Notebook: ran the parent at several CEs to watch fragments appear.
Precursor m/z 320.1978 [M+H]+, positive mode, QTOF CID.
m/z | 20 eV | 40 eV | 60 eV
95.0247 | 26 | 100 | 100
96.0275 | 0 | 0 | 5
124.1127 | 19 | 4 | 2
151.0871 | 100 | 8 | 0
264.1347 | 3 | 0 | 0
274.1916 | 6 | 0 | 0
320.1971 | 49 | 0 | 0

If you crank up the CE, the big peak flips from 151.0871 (C8H11N2O+) to 95.0247 (C4H3N2O+).
1. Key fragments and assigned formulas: 151.0871 C8H11N2O+, 124.1127 C8H14N+, 95.0247 C4H3N2O+
2. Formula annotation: C17H25N3O3
3. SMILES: CC(C)(C)n1cc(C(=O)N2C(C(=O)O)CC3CCCCC32)cn1
